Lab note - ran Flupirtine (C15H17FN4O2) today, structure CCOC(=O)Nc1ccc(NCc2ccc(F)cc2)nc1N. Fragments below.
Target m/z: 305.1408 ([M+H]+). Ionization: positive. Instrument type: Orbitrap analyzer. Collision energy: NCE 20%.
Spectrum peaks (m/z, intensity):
#ProductMz I Annotation
109.045 43 C7H6F+
150.054 6 C6H6N4O+
196.096 100 C8H12N4O2+
259.099 2 C13H12FN4O+
305.141 19 C15H18FN4O2+
